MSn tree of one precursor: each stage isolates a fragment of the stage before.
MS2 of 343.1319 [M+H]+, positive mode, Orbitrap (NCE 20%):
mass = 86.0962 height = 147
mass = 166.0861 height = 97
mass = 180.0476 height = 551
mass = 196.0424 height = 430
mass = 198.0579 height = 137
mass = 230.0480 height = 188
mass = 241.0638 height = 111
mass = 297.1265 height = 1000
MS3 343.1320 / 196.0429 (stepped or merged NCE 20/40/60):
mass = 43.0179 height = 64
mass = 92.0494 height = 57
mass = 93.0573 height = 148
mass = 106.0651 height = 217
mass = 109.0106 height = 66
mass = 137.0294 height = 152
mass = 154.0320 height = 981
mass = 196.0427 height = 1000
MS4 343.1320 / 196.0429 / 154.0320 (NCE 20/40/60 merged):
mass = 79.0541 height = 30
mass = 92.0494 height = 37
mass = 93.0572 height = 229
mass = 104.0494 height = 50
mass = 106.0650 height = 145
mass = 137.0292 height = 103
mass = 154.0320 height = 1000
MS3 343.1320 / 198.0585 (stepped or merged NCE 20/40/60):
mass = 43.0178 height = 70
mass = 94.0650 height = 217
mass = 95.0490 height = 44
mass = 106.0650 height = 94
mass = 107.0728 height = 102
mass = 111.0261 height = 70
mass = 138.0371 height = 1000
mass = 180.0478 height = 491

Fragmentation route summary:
C15H23N2O5S+, minus C6H13NO3 gives C9H10NO2S+, minus C2H2O gives C7H8NOS+
C15H23N2O5S+, minus C6H11NO3 gives C9H12NO2S+
formula	C15H22N2O5S
smiles	CC(=O)Nc1cc(S(=O)(=O)NC(CC(C)C)C(=O)O)ccc1C
